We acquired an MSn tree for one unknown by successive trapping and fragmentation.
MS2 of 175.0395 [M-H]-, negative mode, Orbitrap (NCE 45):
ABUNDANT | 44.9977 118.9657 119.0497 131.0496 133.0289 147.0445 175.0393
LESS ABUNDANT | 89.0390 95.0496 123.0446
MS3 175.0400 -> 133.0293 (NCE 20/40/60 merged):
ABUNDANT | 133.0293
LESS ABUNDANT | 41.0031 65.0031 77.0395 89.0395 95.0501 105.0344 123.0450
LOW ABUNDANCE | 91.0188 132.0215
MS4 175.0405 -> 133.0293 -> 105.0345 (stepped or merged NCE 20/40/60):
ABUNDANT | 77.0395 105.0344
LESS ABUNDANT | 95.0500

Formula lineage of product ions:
C10H7O3- -(C2H2O)-> C8H5O2- -(CO)-> C7H5O-
Suggest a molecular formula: C10H8O3. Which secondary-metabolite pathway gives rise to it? Shikimates and Phenylpropanoids > Coumarins. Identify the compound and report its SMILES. Cc1cc(=O)oc2cc(O)ccc12. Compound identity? 4-methylumbelliferone. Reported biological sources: Ferula fukanensis.
